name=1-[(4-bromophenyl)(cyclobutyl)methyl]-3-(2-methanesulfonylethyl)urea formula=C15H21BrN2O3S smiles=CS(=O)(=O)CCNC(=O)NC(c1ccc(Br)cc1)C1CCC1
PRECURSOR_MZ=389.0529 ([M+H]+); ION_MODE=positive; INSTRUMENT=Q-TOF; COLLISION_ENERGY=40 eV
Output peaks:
67.054	2	C5H7+
78.985	5	CH3O2S+
107.016	13	C3H7O2S+
124.043	100	C3H10NO2S+
129.071	8
143.086	4	C11H11+
144.094	20	C11H12+
168.965	93	C7H6Br+
223.012	7	C11H12Br+
Collision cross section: 181.0
